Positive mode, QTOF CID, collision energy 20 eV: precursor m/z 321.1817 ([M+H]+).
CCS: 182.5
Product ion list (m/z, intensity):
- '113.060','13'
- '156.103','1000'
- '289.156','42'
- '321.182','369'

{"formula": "C17H24N2O4", "precursor_ion": "C17H25N2O4+", "neutral_losses": "CH4O (methanol) to 289.156", "smiles": "COC(=O)C1CCN(CC(=O)Nc2cc(C)ccc2OC)CC1"}
